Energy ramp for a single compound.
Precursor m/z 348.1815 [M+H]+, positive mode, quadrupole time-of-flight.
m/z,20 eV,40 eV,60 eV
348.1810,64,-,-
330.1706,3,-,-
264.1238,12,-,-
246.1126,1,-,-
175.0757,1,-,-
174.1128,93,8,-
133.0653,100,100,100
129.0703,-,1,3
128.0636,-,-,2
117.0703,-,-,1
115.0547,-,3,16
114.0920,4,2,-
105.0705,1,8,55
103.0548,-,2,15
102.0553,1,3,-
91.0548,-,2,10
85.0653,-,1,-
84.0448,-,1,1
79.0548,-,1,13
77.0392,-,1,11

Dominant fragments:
264.1238 C14H18NO4+, 174.1128 C8H16NO3+, 133.0653 C9H9O+, 115.0547 C9H7+, 105.0705 C8H9+, 103.0548 C8H7+, 91.0548 C7H7+, 79.0548 C6H7+
What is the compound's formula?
C19H25NO5
Molecule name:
3-[2-(3,4-dihydro-1H-2-benzopyran-1-yl)-N-(oxan-4-yl)acetamido]propanoic acid
Inferred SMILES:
O=C(O)CCN(C(=O)CC1OCCc2ccccc21)C1CCOCC1
